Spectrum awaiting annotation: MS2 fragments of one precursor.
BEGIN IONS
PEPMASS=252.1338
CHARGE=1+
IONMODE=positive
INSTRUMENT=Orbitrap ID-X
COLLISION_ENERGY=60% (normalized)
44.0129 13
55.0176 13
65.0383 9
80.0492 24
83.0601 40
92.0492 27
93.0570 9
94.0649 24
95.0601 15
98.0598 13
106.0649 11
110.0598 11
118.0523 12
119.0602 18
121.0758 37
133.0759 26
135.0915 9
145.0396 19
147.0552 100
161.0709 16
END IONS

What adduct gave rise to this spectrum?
[M+H]+
Formula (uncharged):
C12H17N3O3
SMILES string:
CCN1C(=O)CCC(C(=O)O)C1c1ccnn1C
